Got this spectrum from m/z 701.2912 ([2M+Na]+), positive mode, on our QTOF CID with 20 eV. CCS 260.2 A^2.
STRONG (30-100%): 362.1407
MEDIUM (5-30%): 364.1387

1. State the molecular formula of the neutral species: C17H25NO4S
2. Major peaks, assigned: 362.1407 C17H25NNaO4S+
